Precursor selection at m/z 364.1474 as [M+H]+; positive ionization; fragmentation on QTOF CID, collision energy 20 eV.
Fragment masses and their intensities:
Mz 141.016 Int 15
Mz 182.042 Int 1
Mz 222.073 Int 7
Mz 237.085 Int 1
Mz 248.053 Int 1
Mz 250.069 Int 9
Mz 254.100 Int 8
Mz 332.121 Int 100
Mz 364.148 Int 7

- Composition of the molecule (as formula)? C18H19F2N3O3
- Assigned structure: COC1(c2nc(C3CC3)no2)CCN(C(=O)c2cc(F)cc(F)c2)CC1
